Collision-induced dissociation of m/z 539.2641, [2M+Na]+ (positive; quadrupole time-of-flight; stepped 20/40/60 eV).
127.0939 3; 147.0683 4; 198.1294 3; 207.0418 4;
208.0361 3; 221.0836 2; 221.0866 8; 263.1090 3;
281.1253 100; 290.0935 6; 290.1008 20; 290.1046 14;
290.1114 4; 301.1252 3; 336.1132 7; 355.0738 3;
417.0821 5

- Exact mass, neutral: 258.1368
- Formula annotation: C15H18N2O2
- Output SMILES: C#CCNC(=O)N1CCOC(Cc2ccccc2)C1
- Structure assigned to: 2-benzyl-N-(prop-2-yn-1-yl)morpholine-4-carboxamide
